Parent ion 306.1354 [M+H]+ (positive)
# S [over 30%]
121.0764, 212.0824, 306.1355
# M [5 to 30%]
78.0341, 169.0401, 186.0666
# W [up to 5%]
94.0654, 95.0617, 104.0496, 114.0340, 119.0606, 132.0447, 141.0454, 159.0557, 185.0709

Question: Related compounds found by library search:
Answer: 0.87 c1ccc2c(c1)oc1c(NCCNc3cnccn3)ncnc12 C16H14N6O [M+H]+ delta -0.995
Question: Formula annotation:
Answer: C17H15N5O
Question: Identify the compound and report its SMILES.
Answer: c1ccc(NCCNc2ncnc3c2oc2ccccc23)nc1
Question: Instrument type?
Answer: Bruker timsTOF Pro 2
Question: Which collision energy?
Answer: stepped 20/40/60 eV
Question: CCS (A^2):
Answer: 169.7
